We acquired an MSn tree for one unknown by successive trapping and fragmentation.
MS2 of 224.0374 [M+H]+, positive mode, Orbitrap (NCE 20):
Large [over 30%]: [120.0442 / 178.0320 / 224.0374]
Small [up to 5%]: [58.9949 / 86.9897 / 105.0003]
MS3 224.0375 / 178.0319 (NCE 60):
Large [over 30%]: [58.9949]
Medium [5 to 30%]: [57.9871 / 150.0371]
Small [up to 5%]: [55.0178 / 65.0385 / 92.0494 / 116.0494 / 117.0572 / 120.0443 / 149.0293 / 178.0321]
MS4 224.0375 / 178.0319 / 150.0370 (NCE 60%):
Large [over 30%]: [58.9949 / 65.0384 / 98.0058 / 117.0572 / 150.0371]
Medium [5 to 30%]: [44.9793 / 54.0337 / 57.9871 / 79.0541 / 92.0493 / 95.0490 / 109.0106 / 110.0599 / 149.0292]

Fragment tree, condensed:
C10H10NO3S+, minus CH2O2 gives C9H8NOS+, minus CO gives C8H8NS+
Question: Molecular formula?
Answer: C10H9NO3S
Question: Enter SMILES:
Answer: N1=C(c2ccccc2O)SCC1C(=O)O
Question: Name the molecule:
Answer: Dihydroaeruginoic acid
